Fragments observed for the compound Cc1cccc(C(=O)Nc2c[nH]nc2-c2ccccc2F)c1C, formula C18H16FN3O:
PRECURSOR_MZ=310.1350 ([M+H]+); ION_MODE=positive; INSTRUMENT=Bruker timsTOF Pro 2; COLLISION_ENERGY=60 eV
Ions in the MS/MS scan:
105.0708 100
77.0400 34
79.0557 31
103.0555 29
133.0657 10 C9H9O+
159.0360 5 C9H4FN2+
186.0472 4 C10H5FN3+
149.0517 4
122.0407 3
132.0249 3
102.0345 3
129.0457 2
